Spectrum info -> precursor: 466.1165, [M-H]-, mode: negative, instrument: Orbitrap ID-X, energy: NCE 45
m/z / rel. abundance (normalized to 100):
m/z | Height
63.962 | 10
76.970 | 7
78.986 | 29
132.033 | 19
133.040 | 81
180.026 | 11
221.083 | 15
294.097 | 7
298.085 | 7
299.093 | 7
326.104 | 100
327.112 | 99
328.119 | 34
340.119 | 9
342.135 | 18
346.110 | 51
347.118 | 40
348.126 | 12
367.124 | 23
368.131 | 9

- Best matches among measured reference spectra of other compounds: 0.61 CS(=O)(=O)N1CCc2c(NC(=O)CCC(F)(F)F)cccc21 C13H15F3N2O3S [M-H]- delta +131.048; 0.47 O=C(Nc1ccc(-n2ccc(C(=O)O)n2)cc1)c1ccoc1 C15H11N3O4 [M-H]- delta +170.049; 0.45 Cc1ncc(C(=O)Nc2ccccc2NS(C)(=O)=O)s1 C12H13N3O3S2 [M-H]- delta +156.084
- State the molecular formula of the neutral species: C20H20F3N5O3S
- What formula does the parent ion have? C20H19F3N5O3S-
- Peak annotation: 367.124 C19H19N4O2S-; 348.126 C19H15FN5O-; 78.986 CH3O2S-
- Anyone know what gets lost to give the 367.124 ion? CF3NO
- Calc. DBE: 12
- Enter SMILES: CN(c1cccc(CNc2nc(Nc3ccc(O)cc3)ncc2C(F)(F)F)c1)S(C)(=O)=O
